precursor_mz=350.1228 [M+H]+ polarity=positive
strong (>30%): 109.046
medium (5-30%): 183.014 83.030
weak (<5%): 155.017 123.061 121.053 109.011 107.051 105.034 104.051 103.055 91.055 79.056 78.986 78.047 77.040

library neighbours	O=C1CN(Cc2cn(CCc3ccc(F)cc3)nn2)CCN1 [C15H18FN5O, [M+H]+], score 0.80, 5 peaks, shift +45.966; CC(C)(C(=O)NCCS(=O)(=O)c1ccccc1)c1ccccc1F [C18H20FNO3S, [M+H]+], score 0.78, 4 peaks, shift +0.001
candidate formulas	C18H20FNO3S (+2.1 ppm), C13H16ClN9O (-3.2 ppm), C13H15N7O5 (+5.9 ppm), C12H21Cl2N7O (-8.4 ppm); 80 CHNOPSFCl formulas within 10 ppm
formula	C18H20FNO3S
diagnostic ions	109.046 = fluorobenzyl
smiles	CC(C)(CNC(=O)c1cccc(S(C)(=O)=O)c1)c1ccccc1F
instrument	Bruker timsTOF Pro 2
collision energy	60 eV
ccs	181.3
